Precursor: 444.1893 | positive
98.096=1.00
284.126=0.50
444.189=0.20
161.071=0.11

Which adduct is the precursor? [M+H]+. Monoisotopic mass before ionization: 443.1821. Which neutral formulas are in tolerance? C24H24F3N3O2 (-0.1 ppm), C14H22F5N9O2 (+0.8 ppm), C16H28F3N5O4S (+1.4 ppm), C20H34N3O2PS2 (-2.2 ppm), C17H35FN3O3PS2 (-4.8 ppm); 81 CHNOPSFCl formulas within 5 ppm. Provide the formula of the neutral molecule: C24H24F3N3O2. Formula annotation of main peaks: 284.126 C15H17F3NO+, 161.071 C9H9N2O+, 98.096 C6H12N+. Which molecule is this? 2-methyl-3-[(1-{2-[3-(trifluoromethyl)phenyl]acetyl}piperidin-4-yl)methyl]-3,4-dihydroquinazolin-4-one. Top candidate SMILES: Cc1nc2ccccc2c(=O)n1CC1CCN(C(=O)Cc2cccc(C(F)(F)F)c2)CC1. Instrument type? Orbitrap ID-X. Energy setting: NCE 30.
